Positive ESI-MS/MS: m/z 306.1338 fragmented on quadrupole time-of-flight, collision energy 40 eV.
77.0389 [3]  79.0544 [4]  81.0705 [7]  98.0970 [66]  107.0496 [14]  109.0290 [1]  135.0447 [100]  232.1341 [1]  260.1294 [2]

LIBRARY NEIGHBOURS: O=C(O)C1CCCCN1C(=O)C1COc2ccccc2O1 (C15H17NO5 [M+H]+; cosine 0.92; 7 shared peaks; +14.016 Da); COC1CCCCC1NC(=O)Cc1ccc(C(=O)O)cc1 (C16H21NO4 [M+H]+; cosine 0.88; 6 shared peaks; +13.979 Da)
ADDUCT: [M+H]+
CANDIDATE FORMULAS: C16H19NO5 (+0.7 ppm), C17H23NS2 (-2.2 ppm), C17H20FNOS (+5.1 ppm); 30 CHNOPSFCl formulas within 10 ppm
FORMULA: C16H19NO5
FRAGMENTS: 135.0447 C8H7O2+, 107.0496 C7H7O+, 98.0970 C6H12N+
DIAGNOSTIC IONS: 77.0389 = phenyl
GROUPS: carboxylic acid, amide, benzene ring
SMILES: O=C(NC1(C(=O)O)CCCCC1)C1COc2ccccc2O1
